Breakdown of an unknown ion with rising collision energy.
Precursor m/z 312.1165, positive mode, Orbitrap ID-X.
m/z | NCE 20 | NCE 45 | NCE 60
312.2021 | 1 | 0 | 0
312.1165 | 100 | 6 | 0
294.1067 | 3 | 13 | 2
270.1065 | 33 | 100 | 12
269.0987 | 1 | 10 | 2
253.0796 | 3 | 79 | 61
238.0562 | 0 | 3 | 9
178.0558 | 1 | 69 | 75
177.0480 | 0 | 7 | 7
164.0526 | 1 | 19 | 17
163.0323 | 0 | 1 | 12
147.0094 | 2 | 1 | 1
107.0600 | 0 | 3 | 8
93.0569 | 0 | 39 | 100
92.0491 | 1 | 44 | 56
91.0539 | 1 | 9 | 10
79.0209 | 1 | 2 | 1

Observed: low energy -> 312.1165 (C17H18N3OS+) base peak; high energy -> 93.0569 (C6H7N+) base peak.
{"adduct": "[M+H]+", "formula": "C17H17N3OS", "smiles": "CC(=O)N(Cc1cccnc1)c1nc2cc(C)c(C)cc2s1"}
